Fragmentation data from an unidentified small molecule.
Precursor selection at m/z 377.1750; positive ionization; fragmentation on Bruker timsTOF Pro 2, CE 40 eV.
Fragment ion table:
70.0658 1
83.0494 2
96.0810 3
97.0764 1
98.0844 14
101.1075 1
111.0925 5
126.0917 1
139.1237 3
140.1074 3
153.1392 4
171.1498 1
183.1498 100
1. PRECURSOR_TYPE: [M+H]+
2. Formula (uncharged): C19H25ClN4O2
3. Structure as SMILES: Clc1cccc(-c2noc(CCN3CCN(C4CCOCC4)CC3)n2)c1
